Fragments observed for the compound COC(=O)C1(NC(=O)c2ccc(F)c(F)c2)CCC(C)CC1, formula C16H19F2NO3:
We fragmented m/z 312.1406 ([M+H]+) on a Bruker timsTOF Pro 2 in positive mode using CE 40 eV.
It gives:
141.015 (100, C7H3F2O+), 113.020 (11, C6H3F2+), 95.086 (5, C7H11+)
